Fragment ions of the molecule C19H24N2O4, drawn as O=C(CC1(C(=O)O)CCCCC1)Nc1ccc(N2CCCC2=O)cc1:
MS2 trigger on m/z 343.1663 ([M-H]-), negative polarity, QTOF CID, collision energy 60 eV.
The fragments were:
| mass | rel. int. | Annotation |
| :--- | :--- | :--- |
| 175.087 | 100 | C10H11N2O- |
| 133.041 | 18 | C7H5N2O- |
| 106.053 | 16 | C6H6N2- |
| 119.062 | 7 | C7H7N2- |
| 105.045 | 5 | C6H5N2- |
| 147.056 | 5 | C8H7N2O- |
| 123.083 | 4 | C8H11O- |
| 133.077 | 3 | C8H9N2- |
| 215.084 | 3 | C12H11N2O2- |
| 95.087 | 3 | C7H11- |
| 174.078 | 3 |  |
| 146.047 | 2 |  |
| 107.061 | 2 | C6H7N2- |
